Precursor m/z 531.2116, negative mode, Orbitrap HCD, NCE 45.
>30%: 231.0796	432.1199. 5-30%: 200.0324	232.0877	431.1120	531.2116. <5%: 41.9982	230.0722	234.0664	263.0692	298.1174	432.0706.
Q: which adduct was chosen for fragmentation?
[M-H]-
What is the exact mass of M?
532.2198
State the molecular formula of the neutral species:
C29H27F3N6O
Class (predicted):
Benzene and substituted derivatives / Anilides
Elucidated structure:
Cc1ccc(C(=O)Nc2ccc(CN3CCN(C)CC3)c(C(F)(F)F)c2)cc1C#Cc1cnc2cccnn12
Structure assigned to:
Ponatinib
